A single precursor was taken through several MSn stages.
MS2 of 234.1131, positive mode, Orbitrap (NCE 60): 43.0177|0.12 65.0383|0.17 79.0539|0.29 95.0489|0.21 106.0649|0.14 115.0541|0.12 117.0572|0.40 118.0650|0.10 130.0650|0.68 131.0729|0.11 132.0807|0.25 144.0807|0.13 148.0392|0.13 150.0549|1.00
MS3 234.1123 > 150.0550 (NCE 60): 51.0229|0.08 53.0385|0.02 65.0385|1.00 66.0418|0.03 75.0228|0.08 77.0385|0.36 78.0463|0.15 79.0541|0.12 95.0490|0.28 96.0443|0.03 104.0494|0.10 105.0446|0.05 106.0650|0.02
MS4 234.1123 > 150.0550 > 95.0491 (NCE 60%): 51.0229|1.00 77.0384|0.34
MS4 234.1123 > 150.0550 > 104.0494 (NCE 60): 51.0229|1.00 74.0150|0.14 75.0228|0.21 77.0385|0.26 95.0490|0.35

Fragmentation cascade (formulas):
C13H16NO3+ -(C5H8O)-> C8H8NO2+ -(C2HNO)-> C6H7O+
C13H16NO3+ -(C5H8O)-> C8H8NO2+ -(CH2O2)-> C7H6N+
1. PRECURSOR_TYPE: [M+H]+
2. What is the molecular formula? C13H15NO3
3. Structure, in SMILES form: O=C(O)c1ccc(N2CC3CCC(C2)O3)cc1
